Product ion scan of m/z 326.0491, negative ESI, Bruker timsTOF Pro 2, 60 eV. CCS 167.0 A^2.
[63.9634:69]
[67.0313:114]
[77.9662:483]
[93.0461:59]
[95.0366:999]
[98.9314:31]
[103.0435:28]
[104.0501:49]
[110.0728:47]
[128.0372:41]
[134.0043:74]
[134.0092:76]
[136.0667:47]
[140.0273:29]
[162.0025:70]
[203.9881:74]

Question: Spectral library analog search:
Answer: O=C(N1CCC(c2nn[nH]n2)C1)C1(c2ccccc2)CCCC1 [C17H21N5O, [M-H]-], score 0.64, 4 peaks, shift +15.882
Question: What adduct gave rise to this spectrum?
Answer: [M-H]-
Question: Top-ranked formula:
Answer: C12H14ClN5O2S
Question: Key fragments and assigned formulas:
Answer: 162.0025 C8H4NOS-; 110.0728 C5H8N3-; 95.0366 C3H3N4-; 77.9662 NO2S-; 63.9634 O2S-
Question: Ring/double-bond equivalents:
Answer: 8
Question: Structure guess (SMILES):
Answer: Cc1ccc(S(=O)(=O)N2CCC(c3nn[nH]n3)C2)c(Cl)c1
Question: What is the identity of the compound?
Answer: 5-[1-(2-chloro-4-methylbenzenesulfonyl)pyrrolidin-3-yl]-2H-1,2,3,4-tetrazole
